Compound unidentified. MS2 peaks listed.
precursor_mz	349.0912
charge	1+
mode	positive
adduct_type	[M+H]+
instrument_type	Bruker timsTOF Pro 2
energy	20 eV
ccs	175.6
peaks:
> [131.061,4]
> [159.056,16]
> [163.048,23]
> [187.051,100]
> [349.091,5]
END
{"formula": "C16H11F3N4O2", "smiles": "O=C(Cn1c(=O)cnc2ccccc21)Nc1cc(C(F)(F)F)ccn1", "name": "2-(2-oxo-1,2-dihydroquinoxalin-1-yl)-N-[4-(trifluoromethyl)pyridin-2-yl]acetamide"}
